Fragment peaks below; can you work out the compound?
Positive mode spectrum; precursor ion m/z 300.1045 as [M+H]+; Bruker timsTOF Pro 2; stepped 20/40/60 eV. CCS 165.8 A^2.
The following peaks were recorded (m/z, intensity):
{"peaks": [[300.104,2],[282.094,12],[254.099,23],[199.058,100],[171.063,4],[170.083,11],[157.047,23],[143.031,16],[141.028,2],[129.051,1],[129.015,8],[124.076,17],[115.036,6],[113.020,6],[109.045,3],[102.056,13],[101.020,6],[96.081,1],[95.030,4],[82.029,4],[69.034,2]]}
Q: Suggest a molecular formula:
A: C14H15F2NO4
Q: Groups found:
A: carboxylic acid, amide, benzene ring, aryl fluoride
Q: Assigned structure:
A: O=C(CCCOc1ccc(F)cc1F)NC1(C(=O)O)CC1
